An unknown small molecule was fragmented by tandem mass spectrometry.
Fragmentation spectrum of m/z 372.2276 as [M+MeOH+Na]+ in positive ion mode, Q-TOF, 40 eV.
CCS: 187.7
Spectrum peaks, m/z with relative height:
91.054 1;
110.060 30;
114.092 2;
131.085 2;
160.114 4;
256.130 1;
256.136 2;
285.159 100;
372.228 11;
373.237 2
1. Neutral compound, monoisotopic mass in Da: 317.2103
2. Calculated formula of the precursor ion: C19H31N3NaO3+
3. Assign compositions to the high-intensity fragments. 285.159 C17H21N2O2+, 160.114 C11H14N+, 110.060 C6H8NO+
4. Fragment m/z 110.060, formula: C6H8NO+
5. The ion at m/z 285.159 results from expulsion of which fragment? C2H10NNaO
6. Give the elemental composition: C18H27N3O2
7. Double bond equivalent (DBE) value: 7
8. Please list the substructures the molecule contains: tertiary amine, urea, benzene ring
9. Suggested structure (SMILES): Cc1cc(C)c2c(c1)C(NC(=O)N1CCCN(C)CC1)CCO2
